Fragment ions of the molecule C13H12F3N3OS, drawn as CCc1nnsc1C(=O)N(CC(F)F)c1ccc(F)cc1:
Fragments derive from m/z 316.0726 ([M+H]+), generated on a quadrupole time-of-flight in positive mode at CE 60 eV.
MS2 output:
S (>30%): [95.0297	109.0327	124.0561	127.0359	137.0276]
M (5-30%): [75.0236	83.0299	97.0454	107.0297	122.0408	123.0442	134.0405	154.0468	174.0530]
W (<5%): [70.9960	74.0161]
